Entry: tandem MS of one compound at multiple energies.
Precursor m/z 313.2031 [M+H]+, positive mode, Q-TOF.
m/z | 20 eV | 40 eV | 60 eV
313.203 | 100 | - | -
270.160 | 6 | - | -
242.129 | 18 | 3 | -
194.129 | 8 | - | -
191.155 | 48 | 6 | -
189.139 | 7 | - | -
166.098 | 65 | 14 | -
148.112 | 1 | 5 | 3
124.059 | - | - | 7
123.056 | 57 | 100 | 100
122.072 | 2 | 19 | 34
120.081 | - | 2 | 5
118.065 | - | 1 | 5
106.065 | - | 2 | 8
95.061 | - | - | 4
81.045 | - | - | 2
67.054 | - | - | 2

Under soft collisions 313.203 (C18H25N4O+) leads; under hard collisions 123.056 (C6H7N2O+) leads.
Assign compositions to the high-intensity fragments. 242.129 C14H16N3O+; 191.155 C12H19N2+; 166.098 C8H12N3O+; 123.056 C6H7N2O+; 122.072 C6H8N3+
Q: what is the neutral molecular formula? C18H24N4O
Proposed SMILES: CCC1CN(c2ccccc2)CCN1C(=O)c1n[nH]c(C)c1C
